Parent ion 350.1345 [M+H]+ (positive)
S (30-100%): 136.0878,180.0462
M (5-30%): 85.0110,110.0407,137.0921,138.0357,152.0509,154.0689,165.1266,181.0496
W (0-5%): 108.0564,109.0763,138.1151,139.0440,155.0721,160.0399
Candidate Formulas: C18H24NO2PS (+2.0 ppm), C9H25ClN5O5P (-2.7 ppm), C17H20FN3O2S (+3.4 ppm); 74 CHNOPSFCl formulas within 10 ppm
Formula: C17H20FN3O2S
Precursor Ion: C17H21FN3O2S+
Smiles: CC(=O)Nc1cc(C(=O)NCCc2csc(C(C)C)n2)ccc1F
Name: 3-acetamido-4-fluoro-N-{2-[2-(propan-2-yl)-1,3-thiazol-4-yl]ethyl}benzamide
Instrument: Bruker timsTOF Pro 2
Collision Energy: 40 eV
Ccs: 185.7
